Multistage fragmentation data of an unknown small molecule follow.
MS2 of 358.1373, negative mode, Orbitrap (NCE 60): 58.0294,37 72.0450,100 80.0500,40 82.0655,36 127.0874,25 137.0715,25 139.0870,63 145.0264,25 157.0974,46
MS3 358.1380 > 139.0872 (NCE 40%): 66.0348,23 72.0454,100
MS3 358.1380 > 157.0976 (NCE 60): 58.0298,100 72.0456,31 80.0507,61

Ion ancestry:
C16H19F3N3O3- -(C9H8F3NO2)-> C7H11N2O-
C16H19F3N3O3- -(C9H6F3NO)-> C7H13N2O2-
1. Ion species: [M-H]-
2. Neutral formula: C16H20F3N3O3
3. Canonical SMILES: CNC(=O)CC1CN(C(=O)NCc2cccc(C(F)(F)F)c2)CC1O
